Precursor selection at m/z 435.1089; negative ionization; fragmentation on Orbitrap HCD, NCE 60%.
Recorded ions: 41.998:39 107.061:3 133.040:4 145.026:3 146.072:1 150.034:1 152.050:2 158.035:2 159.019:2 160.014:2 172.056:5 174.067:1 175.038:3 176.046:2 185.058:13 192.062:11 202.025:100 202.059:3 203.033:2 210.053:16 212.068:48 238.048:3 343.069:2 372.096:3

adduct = [M-H]-
precursor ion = C20H15F4N4O3-
diagnostic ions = 41.998 = cyanate
formula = C20H16F4N4O3
rdbe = 13
groups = amide; benzene ring; pyridine; pyrrolidine; pyrimidine; trifluoromethyl
smiles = Cc1cc(C(=O)N2CCC(F)(c3cccc(C(F)(F)F)c3)C2)nc2[nH]c(=O)[nH]c(=O)c12
